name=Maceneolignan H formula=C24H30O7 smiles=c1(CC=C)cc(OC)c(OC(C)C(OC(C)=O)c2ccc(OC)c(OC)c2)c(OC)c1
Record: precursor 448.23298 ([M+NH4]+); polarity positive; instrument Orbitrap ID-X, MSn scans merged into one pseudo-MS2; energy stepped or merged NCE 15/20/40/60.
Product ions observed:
strong (>30%): 133.06509 [C9H9O+] 193.08635 [C11H13O3+]
medium (5-30%): 77.03864 [C6H5+] 79.05431 [C6H7+] 89.03861 [C7H5+] 90.04648 [C7H6+] 91.05435 [C7H7+] 103.05432 [C8H7+] 105.07007 [C8H9+] 118.04152 [C8H6O+] 150.06790 [C9H10O2+] 165.09146 [C10H13O2+]
